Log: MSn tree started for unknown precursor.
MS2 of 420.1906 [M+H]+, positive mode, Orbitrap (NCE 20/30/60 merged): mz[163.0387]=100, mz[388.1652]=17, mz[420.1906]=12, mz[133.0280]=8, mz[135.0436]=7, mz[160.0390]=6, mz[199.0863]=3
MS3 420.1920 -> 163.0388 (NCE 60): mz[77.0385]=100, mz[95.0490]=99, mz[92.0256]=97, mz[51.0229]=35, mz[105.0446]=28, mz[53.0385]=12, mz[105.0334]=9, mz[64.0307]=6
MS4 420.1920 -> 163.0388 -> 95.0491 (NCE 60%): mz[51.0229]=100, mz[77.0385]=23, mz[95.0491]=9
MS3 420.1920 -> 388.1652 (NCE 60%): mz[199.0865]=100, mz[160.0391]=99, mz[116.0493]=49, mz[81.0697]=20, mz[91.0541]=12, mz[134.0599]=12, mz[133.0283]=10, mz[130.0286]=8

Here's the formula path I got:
C24H26N3O4+ -(C15H19N3O)-> C9H7O3+ -(C3O2)-> C6H7O+
C24H26N3O4+ -(CH4O)-> C23H22N3O3+
formula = C24H25N3O4
smiles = COC(=O)c1ccccc1C(=O)N1CCCC(Cc2nc(-c3ccccc3C)no2)C1
